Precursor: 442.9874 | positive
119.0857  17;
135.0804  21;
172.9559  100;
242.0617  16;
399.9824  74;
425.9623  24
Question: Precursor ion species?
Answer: [M+H]+
Question: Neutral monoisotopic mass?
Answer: 441.9793
Question: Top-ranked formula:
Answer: C17H12Cl2N2O6S
Question: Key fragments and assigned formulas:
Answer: 425.9623 C17H10Cl2NO6S+, 399.9824 C16H12Cl2NO5S+, 172.9559 C7H3Cl2O+
Question: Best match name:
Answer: Lirimilast
Question: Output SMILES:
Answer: CS(=O)(=O)Oc1ccc2c(NC(N)=O)c(C(=O)c3ccc(Cl)cc3Cl)oc2c1
Question: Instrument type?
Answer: Orbitrap ID-X
Question: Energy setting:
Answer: 15% (normalized)
